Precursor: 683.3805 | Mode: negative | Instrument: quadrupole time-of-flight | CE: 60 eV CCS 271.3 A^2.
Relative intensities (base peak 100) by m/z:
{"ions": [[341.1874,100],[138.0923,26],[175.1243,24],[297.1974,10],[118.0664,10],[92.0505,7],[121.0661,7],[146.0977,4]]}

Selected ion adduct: [2M-H]-. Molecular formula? C20H26N2O3. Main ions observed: 341.1874 C20H25N2O3-; 297.1974 C19H25N2O-; 175.1243 C11H15N2-; 138.0923 C8H12NO-; 118.0664 C8H8N-. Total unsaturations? 9. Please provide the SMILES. O=C(O)c1cccc(NC2CCN(C(=O)C(C3CC3)C3CC3)CC2)c1.
